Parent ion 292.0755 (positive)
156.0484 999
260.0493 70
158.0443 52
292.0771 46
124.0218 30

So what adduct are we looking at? [M+H]+. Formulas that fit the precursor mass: C13H13N3O3S (+1.6 ppm), C16H9F4N (+3.8 ppm), C14H6FN7 (+4.6 ppm), C13H16ClF2NS (+7.6 ppm), C15H11F2NO3 (-8.5 ppm); 51 CHNOPSFCl formulas within 10 ppm. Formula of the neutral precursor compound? C13H13N3O3S. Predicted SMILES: COC(C)c1nc(Cn2c(=O)oc3cccnc32)cs1. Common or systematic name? 3-{[2-(1-methoxyethyl)-1,3-thiazol-4-yl]methyl}-2H,3H-[1,3]oxazolo[4,5-b]pyridin-2-one. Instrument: Bruker timsTOF Pro 2. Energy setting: 20 eV. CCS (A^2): 160.5.
